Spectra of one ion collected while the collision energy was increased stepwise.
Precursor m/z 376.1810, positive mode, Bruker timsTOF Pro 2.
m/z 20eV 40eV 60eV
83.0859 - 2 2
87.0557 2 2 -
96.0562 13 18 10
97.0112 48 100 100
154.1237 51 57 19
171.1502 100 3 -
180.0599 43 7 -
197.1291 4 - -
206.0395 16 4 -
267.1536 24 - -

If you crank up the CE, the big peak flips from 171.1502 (C9H19N2O+) to 97.0112 (C5H5S+).
- Selected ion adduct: [M+H]+
- Base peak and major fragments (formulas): 206.0395 C9H8N3OS+, 180.0599 C8H10N3S+, 171.1502 C9H19N2O+, 154.1237 C9H16NO+, 97.0112 C5H5S+, 96.0562 C4H6N3+
- Composition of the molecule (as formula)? C18H25N5O2S
- Candidate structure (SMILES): O=C(CC1CCCC1)NCCNC(=O)Nc1ccnn1Cc1cccs1
